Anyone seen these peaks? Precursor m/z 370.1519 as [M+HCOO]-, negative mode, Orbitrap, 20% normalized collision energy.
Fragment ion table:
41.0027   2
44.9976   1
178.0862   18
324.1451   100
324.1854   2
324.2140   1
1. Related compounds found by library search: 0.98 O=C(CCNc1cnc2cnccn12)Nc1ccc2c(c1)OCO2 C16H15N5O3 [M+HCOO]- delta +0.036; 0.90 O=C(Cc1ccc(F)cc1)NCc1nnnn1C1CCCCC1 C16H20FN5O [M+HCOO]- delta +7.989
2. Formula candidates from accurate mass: C13H24FNO7 (+0.1 ppm), C17H19N5O2 (-0.5 ppm), C12H20ClN9 (+2.1 ppm); 15 CHNOPSFCl formulas within 5 ppm
3. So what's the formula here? C17H19N5O2
4. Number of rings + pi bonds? 11
5. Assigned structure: C(CC(=O)Nc1ccc(OC)cc1C)Nc1cnc2cnccn12
6. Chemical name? 3-({IMIDAZO[1,2-A]PYRAZIN-3-YL}AMINO)-N-(4-METHOXY-2-METHYLPHENYL)PROPANAMIDE
